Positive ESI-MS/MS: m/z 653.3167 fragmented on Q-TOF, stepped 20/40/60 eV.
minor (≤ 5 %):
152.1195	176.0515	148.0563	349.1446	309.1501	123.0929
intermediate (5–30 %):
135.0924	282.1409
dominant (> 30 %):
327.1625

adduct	[2M+H]+
neutral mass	326.1543
precursor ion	C36H39F2N8O2+
formula	C18H19FN4O
rdbe	11
groups	amide; benzene ring; indole; pyrazole; aryl fluoride
smiles	O=C(Cc1c[nH]c2cc(F)ccc12)NCc1[nH]nc2c1CCCC2
name	2-(6-fluoro-1H-indol-3-yl)-N-[(4,5,6,7-tetrahydro-2H-indazol-3-yl)methyl]acetamide
